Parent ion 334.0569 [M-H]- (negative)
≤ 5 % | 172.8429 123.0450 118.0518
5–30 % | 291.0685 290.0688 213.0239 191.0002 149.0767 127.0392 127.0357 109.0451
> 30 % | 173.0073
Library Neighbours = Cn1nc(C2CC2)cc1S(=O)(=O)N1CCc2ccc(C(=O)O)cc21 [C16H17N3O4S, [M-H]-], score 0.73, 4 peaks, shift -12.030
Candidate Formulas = C13H15F2NO5S (+0.8 ppm), C16H17NO3S2 (-2.4 ppm), C12H13N7OS2 (+5.6 ppm), C9H18ClNO10 (+6.7 ppm), C19H13NO3S (+7.6 ppm); 85 CHNOPSFCl formulas within 10 ppm
Formula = C13H15F2NO5S
Fragments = 290.0688 C12H14F2NO3S-; 173.0073 C7H6FO2S-; 127.0357 C7H5F2-; 109.0451 C7H6F-
Smiles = Cc1cc(S(=O)(=O)N2CCOCC2CC(=O)O)c(F)cc1F
Instrument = Bruker timsTOF Pro 2
Collision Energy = 40 eV
Ccs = 173.7
